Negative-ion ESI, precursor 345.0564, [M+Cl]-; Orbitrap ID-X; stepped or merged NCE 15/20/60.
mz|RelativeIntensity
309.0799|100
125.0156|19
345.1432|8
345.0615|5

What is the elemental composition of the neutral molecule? C18H15ClN2O. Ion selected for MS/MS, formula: C18H15Cl2N2O-. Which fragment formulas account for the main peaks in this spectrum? 309.0799 C18H14ClN2O-. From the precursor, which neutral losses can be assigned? ClH (hydrogen chloride) to 309.0799. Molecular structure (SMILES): c1(CC(=O)Nc2cccc3nc(C)ccc23)ccc(Cl)cc1.
